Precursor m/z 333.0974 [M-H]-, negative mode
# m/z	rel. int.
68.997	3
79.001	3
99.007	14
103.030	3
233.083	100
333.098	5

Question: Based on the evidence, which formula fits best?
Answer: C16H13F3N4O
Question: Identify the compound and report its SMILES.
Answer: n1cnc2ccccc2c1NCc1cccnc1OCC(F)(F)F
Question: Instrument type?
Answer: Bruker timsTOF Pro 2
Question: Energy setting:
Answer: 20 eV
Question: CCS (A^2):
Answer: 176.5
